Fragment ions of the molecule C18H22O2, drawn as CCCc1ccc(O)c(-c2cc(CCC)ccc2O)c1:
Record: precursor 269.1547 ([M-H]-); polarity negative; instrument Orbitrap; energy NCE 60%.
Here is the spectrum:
225.0912 (100) C15H13O2- | 240.1147 (74) C16H16O2- | 239.1068 (19) C16H15O2- | 269.1539 (16) C18H21O2- | 222.1041 (12) C16H14O- | 251.1432 (10) C18H19O- | 193.0650 (9) C14H9O- | 223.1122 (6) C16H15O- | 196.0521 (6) C13H8O2- | 211.0756 (3) C14H11O2- | 249.1278 (3)
